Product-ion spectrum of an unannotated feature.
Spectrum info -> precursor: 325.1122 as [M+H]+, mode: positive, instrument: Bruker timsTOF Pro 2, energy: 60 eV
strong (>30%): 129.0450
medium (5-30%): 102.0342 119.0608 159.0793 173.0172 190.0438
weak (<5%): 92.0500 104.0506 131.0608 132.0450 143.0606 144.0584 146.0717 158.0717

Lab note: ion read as [M+H]+, so M = 325.1122 - 1.0073 = 324.1049 Da.
Candidates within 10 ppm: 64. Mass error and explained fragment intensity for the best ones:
C17H16N4OS +1.4 ppm, 100%
C14H17FN4O2S -2.2 ppm, 100%
C14H14F2N4O3 +4.7 ppm, 100%
C19H17ClN2O +6.1 ppm, 100%
C10H13FN10S +6.1 ppm, 100%
The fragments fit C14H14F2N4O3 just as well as C17H16N4OS, but the true formula is C17H16N4OS (+1.4 ppm, RDBE 12).
Can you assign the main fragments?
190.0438 C9H8N3S+, loss of C8H9NO
173.0172 C9H5N2S+, loss of C8H12N2O
146.0717 C8H8N3+, loss of C9H9NOS
143.0606 C9H7N2+, loss of C8H10N2OS
131.0608 C8H7N2+, loss of C9H10N2OS
129.0450 C8H5N2+, loss of C9H12N2OS
102.0342 C7H4N+, loss of C10H13N3OS
Likely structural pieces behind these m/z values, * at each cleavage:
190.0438 *SCc1nc(N)c2ccccc2n1
173.0172 *SCc1nc(*)c2ccccc2n1
146.0717 *c1nc(N)c2ccccc2n1
143.0606 *Cc1nc(*)c2ccccc2n1
So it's Nc1nc(CSCC(=O)Nc2ccccc2)nc2ccccc12, which fits C17H16N4OS.
